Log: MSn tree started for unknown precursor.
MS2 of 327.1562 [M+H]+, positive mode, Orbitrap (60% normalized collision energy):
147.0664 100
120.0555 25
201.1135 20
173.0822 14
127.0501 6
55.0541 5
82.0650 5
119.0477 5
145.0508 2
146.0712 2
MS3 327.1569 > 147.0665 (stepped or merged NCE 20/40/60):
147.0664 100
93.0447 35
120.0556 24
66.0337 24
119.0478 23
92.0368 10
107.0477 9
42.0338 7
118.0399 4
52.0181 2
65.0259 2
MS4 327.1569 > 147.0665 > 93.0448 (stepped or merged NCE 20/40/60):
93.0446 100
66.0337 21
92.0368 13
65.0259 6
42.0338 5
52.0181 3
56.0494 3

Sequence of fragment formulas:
C16H19N6O2+ -(C9H12N2O2)-> C7H7N4+ -(C2H2N2)-> C5H5N2+
Molecular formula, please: C16H18N6O2
Connectivity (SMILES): COc1cnc(OC2CCN(c3ccc4nccn4n3)CC2)nc1
